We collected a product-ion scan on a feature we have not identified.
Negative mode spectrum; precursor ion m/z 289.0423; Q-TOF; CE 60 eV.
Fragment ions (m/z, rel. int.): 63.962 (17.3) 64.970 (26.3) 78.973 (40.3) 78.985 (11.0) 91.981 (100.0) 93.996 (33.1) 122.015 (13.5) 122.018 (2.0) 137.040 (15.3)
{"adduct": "[M-H]-", "neutral_mass": "290.0492", "precursor_ion": "C11H14ClN2O3S-", "fragments": "93.996 CH4NO2S-; 91.981 CH2NO2S-; 78.973 HNO2S-", "formula": "C11H15ClN2O3S", "rdbe": "5", "groups": "amide, sulfonamide, benzene ring, aryl chloride", "smiles": "CS(=O)(=O)NCCNC(=O)Cc1ccccc1Cl"}
